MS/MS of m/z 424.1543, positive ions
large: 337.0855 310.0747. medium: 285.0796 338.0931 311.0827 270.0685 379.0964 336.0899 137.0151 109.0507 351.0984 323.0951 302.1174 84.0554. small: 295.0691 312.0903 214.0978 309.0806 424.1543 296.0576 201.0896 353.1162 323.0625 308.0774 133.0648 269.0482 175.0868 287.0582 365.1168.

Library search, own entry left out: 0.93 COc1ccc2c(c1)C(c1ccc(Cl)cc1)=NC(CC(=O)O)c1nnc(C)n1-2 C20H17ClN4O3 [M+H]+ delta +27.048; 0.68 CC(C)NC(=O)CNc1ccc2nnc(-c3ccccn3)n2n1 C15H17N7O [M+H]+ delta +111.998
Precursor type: [M+H]+
Give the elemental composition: C22H22ClN5O2
What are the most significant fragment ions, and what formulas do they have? 379.0964 C20H16ClN4O2+, 337.0855 C18H14ClN4O+, 336.0899 C19H15ClN3O+, 323.0951 C19H16ClN2O+, 310.0747 C17H13ClN3O+, 285.0796 C16H14ClN2O+, 270.0685 C16H13ClNO+, 84.0554 C3H6N3+
Structure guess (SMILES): CCNC(=O)CC1N=C(c2ccc(Cl)cc2)c2cc(OC)ccc2-n2c(C)nnc21
MS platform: Orbitrap ID-X
Collision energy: NCE 45%
